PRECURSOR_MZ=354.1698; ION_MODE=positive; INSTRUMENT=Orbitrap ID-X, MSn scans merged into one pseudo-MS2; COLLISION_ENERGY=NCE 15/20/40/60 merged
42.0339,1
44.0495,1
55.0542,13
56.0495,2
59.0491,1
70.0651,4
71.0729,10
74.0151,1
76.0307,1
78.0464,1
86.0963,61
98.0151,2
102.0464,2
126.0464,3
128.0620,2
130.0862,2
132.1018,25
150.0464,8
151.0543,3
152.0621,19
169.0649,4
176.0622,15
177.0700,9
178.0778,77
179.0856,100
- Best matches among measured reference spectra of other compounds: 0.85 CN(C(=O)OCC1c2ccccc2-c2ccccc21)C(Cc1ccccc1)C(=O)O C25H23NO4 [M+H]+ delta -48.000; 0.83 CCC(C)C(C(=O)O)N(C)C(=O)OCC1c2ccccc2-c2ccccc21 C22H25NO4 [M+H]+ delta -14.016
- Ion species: [M+H]+
- MolecularFormula: C21H23NO4
- Main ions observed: 179.0856 C14H11+; 178.0778 C14H10+; 152.0621 C12H8+; 132.1018 C6H14NO2+; 86.0963 C5H12N+
- Class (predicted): Benzenoids / Fluorenes
- Annotated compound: Fmoc-N-Me-Val-OH
- Propose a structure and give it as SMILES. CC(C)C(C(=O)O)N(C)C(=O)OCC1c2ccccc2-c2ccccc21
